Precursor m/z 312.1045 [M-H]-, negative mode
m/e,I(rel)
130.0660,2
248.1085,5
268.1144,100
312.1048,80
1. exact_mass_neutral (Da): 313.1114
2. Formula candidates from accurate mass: C18H16FNO3 (+1.1 ppm), C13H19F4NOS (-1.8 ppm), C8H17F2N7O2S (-4.7 ppm); 44 CHNOPSFCl formulas within 10 ppm
3. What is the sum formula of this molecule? C18H16FNO3
4. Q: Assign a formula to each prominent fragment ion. 268.1144 C17H15FNO-; 248.1085 C17H14NO-
5. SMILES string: O=C(O)c1ccc2c(c1)CCN(C(=O)c1ccc(CF)cc1)C2
6. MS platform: Bruker timsTOF Pro 2
7. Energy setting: 20 eV
8. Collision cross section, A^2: 187.2
